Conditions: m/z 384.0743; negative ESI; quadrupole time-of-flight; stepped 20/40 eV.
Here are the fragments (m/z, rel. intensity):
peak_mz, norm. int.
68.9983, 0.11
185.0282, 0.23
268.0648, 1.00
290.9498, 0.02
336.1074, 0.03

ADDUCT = [M+HCOO]-
FORMULA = C13H16F3NO4S
GROUPS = alcohol, methoxy, sulfonamide, benzene ring, pyrrolidine, trifluoromethyl
SMILES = COc1ccc(C)cc1S(=O)(=O)N1CCC(O)(C(F)(F)F)C1
